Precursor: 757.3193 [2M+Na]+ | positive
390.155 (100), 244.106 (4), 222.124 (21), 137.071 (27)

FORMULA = C19H21N5O3
FRAGMENTS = 244.106 C11H15N3NaO2+; 222.124 C11H16N3O2+; 137.071 C7H9N2O+
SMILES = c1c(C(=O)N2CCOCC2c2noc(-c3ccccc3)n2)n[nH]c1C(C)C
INSTRUMENT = Bruker timsTOF Pro 2
COLLISION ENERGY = 60 eV
CCS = 280.5
